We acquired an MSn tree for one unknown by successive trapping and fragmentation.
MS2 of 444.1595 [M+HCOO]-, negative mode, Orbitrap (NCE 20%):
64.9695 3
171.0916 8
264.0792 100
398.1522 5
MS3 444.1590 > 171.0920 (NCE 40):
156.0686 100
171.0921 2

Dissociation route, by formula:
C22H26N3O5S- -(C11H15NO5S)-> C11H11N2-
{"formula": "C21H25N3O3S", "smiles": "COc1ccc(CCS(=O)(=O)NCCc2ccc(-c3ccnn3C)cc2)cc1"}
